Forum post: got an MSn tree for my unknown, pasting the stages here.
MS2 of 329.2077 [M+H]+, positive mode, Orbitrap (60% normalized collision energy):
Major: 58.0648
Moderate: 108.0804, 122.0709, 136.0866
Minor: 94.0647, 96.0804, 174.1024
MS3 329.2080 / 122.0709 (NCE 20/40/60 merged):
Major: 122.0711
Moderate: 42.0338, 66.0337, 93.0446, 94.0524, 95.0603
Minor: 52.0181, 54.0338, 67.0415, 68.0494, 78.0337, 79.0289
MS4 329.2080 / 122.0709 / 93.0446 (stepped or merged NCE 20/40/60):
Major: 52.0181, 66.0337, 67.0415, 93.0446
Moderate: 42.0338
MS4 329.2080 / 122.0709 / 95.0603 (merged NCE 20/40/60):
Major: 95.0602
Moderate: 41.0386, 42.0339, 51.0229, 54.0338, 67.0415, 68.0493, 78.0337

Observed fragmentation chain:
C17H25N6O+, minus C11H17N3O gives C6H8N3+, minus CH3N gives C5H5N2+
C17H25N6O+, minus C11H17N3O gives C6H8N3+, minus CHN gives C5H7N2+
Molecular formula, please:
C17H24N6O
Canonical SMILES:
Cc1ccc(N2CC3CN(Cc4nc(C(C)C)no4)CC3C2)nn1
